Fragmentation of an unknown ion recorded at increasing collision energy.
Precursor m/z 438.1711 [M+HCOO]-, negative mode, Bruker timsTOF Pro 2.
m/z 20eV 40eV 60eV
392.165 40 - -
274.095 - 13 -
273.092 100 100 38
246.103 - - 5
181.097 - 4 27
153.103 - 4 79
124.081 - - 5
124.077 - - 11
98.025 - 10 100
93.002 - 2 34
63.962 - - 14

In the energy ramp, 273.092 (C11H17N2O4S-) starts as the base peak and 98.025 (C4H4NO2-) ends as it.
fragments: 392.165 C19H26N3O4S-; 273.092 C11H17N2O4S-; 181.097 C9H13N2O2-; 153.103 C8H13N2O-; 124.077 C7H10NO-; 98.025 C4H4NO2-; 93.002 C2H5O2S-; 63.962 O2S-
formula: C19H27N3O4S
smiles: CCS(=O)(=O)N1CCC(NC(=O)C2CC(=O)N(c3ccc(C)cc3)C2)CC1
